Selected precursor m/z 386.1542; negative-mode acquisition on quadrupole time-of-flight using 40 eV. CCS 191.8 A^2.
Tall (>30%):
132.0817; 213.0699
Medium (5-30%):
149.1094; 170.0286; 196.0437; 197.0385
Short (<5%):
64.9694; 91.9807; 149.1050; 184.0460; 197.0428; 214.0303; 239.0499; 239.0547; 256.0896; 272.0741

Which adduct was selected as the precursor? [M-H]-
Neutral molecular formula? C20H25N3O3S
Functional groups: sulfonamide; urea; benzene ring
Candidate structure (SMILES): CNS(=O)(=O)c1ccc(C(C)NC(=O)NC2(C)Cc3ccccc3C2)cc1
